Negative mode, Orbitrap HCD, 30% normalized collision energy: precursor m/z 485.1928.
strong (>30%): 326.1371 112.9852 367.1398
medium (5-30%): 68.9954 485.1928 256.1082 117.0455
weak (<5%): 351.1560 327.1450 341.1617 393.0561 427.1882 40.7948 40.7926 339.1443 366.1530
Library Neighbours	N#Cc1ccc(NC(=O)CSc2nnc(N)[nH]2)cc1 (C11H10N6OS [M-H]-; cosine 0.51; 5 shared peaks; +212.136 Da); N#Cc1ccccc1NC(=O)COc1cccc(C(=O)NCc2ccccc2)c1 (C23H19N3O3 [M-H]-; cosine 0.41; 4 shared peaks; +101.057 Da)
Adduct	[M-H]-
Formula	C26H26N6O4
